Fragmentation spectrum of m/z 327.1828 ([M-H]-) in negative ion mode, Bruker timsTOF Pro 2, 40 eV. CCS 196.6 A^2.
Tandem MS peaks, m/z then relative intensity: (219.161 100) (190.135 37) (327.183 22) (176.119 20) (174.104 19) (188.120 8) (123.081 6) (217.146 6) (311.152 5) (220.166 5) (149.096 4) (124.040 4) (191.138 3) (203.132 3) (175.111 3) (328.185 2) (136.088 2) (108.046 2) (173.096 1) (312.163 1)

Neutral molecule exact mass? 328.1899. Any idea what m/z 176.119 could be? C10H14N3-. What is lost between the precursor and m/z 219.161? C6H4O2. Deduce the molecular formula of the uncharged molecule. C18H24N4O2. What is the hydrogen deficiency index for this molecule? 9. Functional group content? amide, pyrrolidine, furan. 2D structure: Cc1occc1C(=O)N1CC(c2nc(C(C)C)n[nH]2)C(C2CC2)C1. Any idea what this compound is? 5-[(3R,4R)-4-cyclopropyl-1-(2-methylfuran-3-carbonyl)pyrrolidin-3-yl]-3-(propan-2-yl)-1H-1,2,4-triazole.
